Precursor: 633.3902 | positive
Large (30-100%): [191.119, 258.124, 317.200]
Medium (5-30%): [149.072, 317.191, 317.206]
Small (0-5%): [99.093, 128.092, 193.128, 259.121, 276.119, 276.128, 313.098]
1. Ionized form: [2M+H]+
2. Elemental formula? C17H24N4O2
3. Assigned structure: c1c(NCc2nc(CCCC)no2)cccc1C(=O)NC(C)C
4. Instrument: Bruker timsTOF Pro 2
5. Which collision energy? 40 eV
6. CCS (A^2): 249.7
